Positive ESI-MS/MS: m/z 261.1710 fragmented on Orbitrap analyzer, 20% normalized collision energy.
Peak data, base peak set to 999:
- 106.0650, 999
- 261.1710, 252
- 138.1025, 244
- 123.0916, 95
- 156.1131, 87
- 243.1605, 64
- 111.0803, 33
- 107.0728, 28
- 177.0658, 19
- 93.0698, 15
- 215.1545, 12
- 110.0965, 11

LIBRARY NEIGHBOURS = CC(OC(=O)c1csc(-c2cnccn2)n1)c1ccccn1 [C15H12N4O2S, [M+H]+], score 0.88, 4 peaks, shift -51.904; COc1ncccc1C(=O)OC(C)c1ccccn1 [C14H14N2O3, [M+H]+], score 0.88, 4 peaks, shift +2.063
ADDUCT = [M+H]+
FORMULA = C14H20N4O
PRECURSOR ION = C14H21N4O+
FRAGMENTS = 138.1025 C7H12N3+; 123.0916 C7H11N2+; 106.0650 C7H8N+
SMILES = CC(C)C(O)Cc1cn(C(C)c2ccccn2)nn1
